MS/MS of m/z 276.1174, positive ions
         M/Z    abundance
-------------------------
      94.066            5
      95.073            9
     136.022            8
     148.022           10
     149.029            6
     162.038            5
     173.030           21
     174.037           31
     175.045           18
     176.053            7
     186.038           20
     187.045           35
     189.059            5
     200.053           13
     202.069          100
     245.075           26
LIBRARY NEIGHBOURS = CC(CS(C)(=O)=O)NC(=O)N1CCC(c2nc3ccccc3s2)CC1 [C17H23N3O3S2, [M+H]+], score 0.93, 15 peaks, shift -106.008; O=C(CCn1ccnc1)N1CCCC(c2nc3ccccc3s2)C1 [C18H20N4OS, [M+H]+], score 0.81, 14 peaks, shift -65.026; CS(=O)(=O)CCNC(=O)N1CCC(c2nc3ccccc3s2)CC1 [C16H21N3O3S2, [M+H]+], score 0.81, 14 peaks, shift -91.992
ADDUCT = [M+H]+
CANDIDATE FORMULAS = C6H19ClFN7S (+2.2 ppm), C14H17N3OS (+3.2 ppm), C12H19FNO3P (+5.3 ppm), C16H15F2NO (-7.4 ppm); 25 CHNOPSFCl formulas within 10 ppm
FORMULA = C14H17N3OS
PRECURSOR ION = C14H18N3OS+
FRAGMENTS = 245.075 C13H13N2OS+; 202.069 C12H12NS+; 187.045 C11H9NS+; 174.037 C10H8NS+; 173.030 C10H7NS+
SMILES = CNC(=O)N1CCC(c2nc3ccccc3s2)CC1
INSTRUMENT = Bruker timsTOF Pro 2
COLLISION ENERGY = 40 eV
CCS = 158.9
